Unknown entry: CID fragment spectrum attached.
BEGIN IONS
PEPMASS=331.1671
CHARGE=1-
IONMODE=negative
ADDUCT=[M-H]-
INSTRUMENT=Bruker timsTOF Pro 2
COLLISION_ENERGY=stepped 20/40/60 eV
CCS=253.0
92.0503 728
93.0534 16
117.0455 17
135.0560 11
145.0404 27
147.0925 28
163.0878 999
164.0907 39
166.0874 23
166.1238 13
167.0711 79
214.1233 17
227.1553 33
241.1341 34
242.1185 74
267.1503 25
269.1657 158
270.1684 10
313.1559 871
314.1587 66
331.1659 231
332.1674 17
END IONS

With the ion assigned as [M-H]-, the free molecule has mass 331.1671 + 1.0073 = 332.1744.
Against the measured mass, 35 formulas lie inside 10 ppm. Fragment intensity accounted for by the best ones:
C15H25FN2O5 -1.1 ppm, 89%
C18H24N2O4 +2.3 ppm, 95%
C12H25N6O3P +5.4 ppm, 95%
Equal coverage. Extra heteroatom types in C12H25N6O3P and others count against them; C18H24N2O4 stands (+2.3 ppm, RDBE 8).
Annotated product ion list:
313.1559 C18H21N2O3-, loss of water (H2O)
269.1657 C17H21N2O-, loss of CH2O3
167.0711 C9H11O3-, loss of C9H12N2O
163.0878 C9H11N2O-, loss of C9H12O3
92.0503 C6H6N-, loss of C12H17NO4
The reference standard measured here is 1-({[2-(ethylcarbamoyl)phenyl]carbamoyl}methyl)cyclohexane-1-carboxylic acid, C18H24N2O4, CCNC(=O)c1ccccc1NC(=O)CC1(C(=O)O)CCCCC1.
